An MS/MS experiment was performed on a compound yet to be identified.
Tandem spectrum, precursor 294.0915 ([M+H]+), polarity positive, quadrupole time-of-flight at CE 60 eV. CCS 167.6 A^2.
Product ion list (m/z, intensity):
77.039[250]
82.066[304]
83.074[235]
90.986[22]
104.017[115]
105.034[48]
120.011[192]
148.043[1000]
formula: C13H15N3O3S
smiles: O=S1(=O)CCN(Cc2noc(-c3ccccc3)n2)CC1
